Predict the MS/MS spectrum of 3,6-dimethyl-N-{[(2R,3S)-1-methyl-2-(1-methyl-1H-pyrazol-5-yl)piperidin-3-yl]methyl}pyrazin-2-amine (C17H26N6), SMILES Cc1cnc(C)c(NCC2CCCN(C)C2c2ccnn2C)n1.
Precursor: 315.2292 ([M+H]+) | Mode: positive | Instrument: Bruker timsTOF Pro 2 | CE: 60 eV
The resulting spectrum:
mass  Height  Annotation
80.050  44  C5H6N+
82.066  4  C5H8N+
83.061  8  C4H7N2+
84.082  7  C5H10N+
93.058  6  C6H7N+
94.066  13  C6H8N+
95.062  67  C5H7N2+
96.081  3  C6H10N+
105.046  4  C6H5N2+
106.066  5  C7H8N+
107.061  100  C6H7N2+
108.082  5  C7H10N+
109.077  15  C6H9N2+
110.097  28  C7H12N+
119.061  6  C7H7N2+
121.078  12  C7H9N2+
133.077  13  C8H9N2+
135.093  4  C8H11N2+
136.088  41  C7H10N3+
149.109  17  C9H13N2+
